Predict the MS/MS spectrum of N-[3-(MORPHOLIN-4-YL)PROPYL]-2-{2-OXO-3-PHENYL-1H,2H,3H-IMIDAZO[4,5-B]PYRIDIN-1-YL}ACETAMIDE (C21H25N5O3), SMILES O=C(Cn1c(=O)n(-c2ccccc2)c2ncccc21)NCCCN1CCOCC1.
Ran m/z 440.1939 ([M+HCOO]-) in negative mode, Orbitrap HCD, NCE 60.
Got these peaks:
intense (over 30%):
44.9978, 194.0720
moderate (5 to 30%):
196.0878, 210.0672, 224.0826
faint (up to 5%):
93.0452
